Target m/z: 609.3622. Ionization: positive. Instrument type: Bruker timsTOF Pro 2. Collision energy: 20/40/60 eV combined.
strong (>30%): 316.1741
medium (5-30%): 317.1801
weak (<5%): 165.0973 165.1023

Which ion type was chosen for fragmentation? [2M+Na]+
Molecular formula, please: C14H23N5O2
Give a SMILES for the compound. CC(=O)N1CCCN(C(=O)NC(C)Cn2ccnc2)CC1
